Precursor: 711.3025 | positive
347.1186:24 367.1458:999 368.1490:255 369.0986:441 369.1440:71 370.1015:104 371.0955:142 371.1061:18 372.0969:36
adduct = [2M+Na]+
formula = C19H24N2O2S
instrument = Bruker timsTOF Pro 2
collision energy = 20 eV
ccs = 259.5
